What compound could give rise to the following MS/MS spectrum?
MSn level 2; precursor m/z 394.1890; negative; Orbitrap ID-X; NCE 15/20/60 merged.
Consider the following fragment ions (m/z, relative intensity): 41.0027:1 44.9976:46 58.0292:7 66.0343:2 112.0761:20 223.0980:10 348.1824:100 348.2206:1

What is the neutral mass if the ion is [M+HCOO]-? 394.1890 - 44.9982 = 349.1908 Da.
Mass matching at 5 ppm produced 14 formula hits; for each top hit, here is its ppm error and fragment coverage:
C20H23N5O +1.5 ppm, 99%
C17H24FN5O2 -1.7 ppm, 99%
C12H27N7O3S +3.4 ppm, 99%
Tied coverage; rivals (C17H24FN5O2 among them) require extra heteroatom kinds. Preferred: C20H23N5O, +1.5 ppm, RDBE 12.
Top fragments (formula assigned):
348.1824 C20H22N5O-, loss of formic acid from the adduct (CH2O2)
223.0980 C13H11N4-, loss of C8H13NO3
112.0761 C6H10NO-, loss of C15H14N4O2
58.0292 C2H4NO-, loss of C19H20N4O2
Bond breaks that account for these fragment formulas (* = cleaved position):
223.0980 *Nc1c(-c2ccc(C)cc2)nc2cnccn12
112.0761 *CC(=O)NCC1CC1
Identified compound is N-(CYCLOPROPYLMETHYL)-3-{[2-(4-METHYLPHENYL)IMIDAZO[1,2-A]PYRAZIN-3-YL]AMINO}PROPANAMIDE; C20H23N5O; Cc1ccc(-c2nc3cnccn3c2NCCC(=O)NCC2CC2)cc1
